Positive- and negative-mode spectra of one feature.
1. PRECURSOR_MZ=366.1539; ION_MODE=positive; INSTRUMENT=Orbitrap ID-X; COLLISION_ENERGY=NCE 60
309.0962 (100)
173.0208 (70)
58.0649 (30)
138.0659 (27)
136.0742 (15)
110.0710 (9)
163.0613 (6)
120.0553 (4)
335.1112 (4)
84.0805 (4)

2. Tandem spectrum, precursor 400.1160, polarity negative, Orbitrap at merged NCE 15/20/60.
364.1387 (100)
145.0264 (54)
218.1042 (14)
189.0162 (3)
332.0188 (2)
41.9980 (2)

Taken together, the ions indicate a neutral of 365.1466 from 366.1539 as [M+H]+, 365.1466 from 400.1160 as [M+Cl]-.
1. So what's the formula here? C17H18F3N5O
2. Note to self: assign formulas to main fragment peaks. from the [M+Cl]- precursor, 364.1387 C17H17F3N5O-, 218.1042 C10H12N5O-, 145.0264 C7H4F3-
3. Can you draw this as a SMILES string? CN1CCN(c2ncc(NC(=O)c3ccc(C(F)(F)F)cc3)cn2)CC1
